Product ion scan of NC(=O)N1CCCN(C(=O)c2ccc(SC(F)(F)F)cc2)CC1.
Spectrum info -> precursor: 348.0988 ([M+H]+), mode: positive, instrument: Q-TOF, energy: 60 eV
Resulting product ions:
# S (>30%)
95.030	127.002	135.999	176.999	204.995
# M (5-30%)
108.004	145.027	156.993
